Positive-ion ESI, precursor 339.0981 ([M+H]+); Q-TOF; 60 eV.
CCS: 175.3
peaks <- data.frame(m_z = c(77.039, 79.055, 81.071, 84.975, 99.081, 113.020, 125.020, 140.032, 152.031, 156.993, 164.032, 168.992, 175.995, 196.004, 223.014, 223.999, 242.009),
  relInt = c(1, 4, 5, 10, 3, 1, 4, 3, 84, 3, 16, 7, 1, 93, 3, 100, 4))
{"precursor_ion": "C16H17F2N2O2S+", "formula": "C16H16F2N2O2S", "rdbe": "9", "groups": "amide, benzene ring, thiazole, aryl fluoride", "name": "2-(2,6-difluorophenyl)-N-[(2-methyloxolan-2-yl)methyl]-1,3-thiazole-4-carboxamide", "smiles": "CC1(CNC(=O)c2csc(-c3c(F)cccc3F)n2)CCCO1"}
